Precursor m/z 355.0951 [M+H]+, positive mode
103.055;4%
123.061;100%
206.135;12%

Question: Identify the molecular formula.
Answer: C16H19FN2O2S2
Question: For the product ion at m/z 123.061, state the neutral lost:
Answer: C8H12N2O2S2
Question: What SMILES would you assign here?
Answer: Cc1ccc(CS(=O)(=O)N2CCCCC2c2nccs2)cc1F
Question: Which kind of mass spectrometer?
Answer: Bruker timsTOF Pro 2
Question: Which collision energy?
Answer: 40 eV
Question: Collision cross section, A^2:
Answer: 174.2
